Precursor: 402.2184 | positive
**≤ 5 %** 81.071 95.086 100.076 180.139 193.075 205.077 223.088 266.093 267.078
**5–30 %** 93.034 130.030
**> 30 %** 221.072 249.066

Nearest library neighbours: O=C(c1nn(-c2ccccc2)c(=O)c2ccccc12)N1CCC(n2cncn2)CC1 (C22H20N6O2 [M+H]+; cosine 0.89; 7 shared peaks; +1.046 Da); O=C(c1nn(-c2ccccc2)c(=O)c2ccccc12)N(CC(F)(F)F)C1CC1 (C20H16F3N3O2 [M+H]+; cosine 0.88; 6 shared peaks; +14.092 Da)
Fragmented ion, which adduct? [M+H]+
Formula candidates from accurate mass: C25H27N3O2 (+2.0 ppm), C13H33FN7O2PS (-6.7 ppm), C18H32FN5S2 (+7.0 ppm), C15H30F3N5O2S (+9.7 ppm); 75 CHNOPSFCl formulas within 10 ppm
Formula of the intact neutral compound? C25H27N3O2
Structure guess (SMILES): O=C(c1nn(-c2ccccc2)c(=O)c2ccccc12)N1CCCC1CC1CCCC1
Instrument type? Bruker timsTOF Pro 2
Energy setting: 40 eV
CCS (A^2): 197.9
